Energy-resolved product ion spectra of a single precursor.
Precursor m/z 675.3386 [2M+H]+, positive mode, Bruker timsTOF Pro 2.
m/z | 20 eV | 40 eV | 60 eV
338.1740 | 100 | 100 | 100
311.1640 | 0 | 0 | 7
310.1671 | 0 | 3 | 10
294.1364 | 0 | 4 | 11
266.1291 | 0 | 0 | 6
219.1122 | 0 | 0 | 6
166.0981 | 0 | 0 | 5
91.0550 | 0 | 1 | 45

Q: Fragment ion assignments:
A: 338.1740 C17H20N7O+; 294.1364 C16H16N5O+; 91.0550 C7H7+
Q: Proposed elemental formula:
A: C17H19N7O
Q: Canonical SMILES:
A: c1nc(NCC2CC(=O)N(C)C2)c2nnn(Cc3ccccc3)c2n1
Q: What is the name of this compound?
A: 4-[({3-benzyl-3H-[1,2,3]triazolo[4,5-d]pyrimidin-7-yl}amino)methyl]-1-methylpyrrolidin-2-one
